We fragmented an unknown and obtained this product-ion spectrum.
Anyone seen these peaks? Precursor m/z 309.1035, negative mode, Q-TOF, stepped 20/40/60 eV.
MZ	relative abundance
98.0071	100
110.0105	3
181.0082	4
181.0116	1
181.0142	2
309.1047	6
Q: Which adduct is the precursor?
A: [M-H]-
Q: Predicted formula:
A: C13H18N4O3S
Q: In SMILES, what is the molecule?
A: CNC(=O)C1CCCN1C(=O)CNC(=O)c1cc(C)sn1
